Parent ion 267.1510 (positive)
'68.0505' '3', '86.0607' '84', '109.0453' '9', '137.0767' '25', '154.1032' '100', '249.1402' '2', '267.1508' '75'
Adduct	[M+H]+
Candidate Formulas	C11H20F2N2O3 (-1.8 ppm), C14H19FN2O2 (+2.5 ppm), C12H24FO3P (-3.7 ppm), C9H20ClFN6 (+5.7 ppm); 12 CHNOPSFCl formulas within 10 ppm
Formula	C14H19FN2O2
Precursor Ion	C14H20FN2O2+
Fragments	154.1032 C9H13FN+, 137.0767 C9H10F+, 109.0453 C7H6F+, 86.0607 C4H8NO+, 68.0505 C4H6N+
Groups	amide; alcohol; secondary amine; benzene ring; pyrrolidine; aryl fluoride
Smiles	OC1CNC(C(=O)NC(C)Cc2ccccc2F)C1
Instrument	Bruker timsTOF Pro 2
Collision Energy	20 eV
Ccs	159.3
